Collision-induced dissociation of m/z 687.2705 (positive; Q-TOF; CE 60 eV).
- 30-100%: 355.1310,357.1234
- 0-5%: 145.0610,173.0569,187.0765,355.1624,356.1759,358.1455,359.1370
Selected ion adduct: [2M+Na]+
Formula: C17H21ClN4O
Chemical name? 1-[1-(4-chlorophenyl)ethyl]-4-(3-methyl-1H-pyrazole-5-carbonyl)piperazine
Deduced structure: Cc1cc(C(=O)N2CCN(C(C)c3ccc(Cl)cc3)CC2)[nH]n1
